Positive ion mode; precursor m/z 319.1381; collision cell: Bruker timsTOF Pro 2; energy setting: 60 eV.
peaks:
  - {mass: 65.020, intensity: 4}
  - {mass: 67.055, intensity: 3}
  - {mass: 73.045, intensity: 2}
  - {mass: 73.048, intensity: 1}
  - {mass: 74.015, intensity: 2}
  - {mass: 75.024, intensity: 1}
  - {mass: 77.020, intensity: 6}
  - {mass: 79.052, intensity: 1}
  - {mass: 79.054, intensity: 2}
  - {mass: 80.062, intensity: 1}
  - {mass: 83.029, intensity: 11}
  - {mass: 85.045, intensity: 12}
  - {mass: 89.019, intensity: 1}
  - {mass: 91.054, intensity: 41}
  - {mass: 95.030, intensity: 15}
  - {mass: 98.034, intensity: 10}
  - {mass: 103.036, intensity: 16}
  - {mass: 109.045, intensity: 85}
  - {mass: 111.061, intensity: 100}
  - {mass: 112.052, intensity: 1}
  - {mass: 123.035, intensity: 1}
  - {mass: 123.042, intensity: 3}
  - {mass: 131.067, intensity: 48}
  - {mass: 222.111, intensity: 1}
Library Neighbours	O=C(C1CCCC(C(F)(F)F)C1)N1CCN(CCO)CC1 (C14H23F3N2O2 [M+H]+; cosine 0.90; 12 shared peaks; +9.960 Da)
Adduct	[M+H]+
Neutral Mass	318.1304
Formula	C13H17F3N4O2
Fragments	131.067 C7H9F2+, 111.061 C7H8F+, 109.045 C7H6F+, 103.036 C5H5F2+, 91.054 C7H7+
Groups	amide; trifluoromethyl
Name	7-[4-(trifluoromethyl)cyclohexanecarbonyl]-2H,3H,5H,6H,7H,8H-[1,2,4]triazolo[4,3-a]pyrazin-3-one
Smiles	c1(=O)[nH]nc2n1CCN(C(=O)C1CCC(C(F)(F)F)CC1)C2
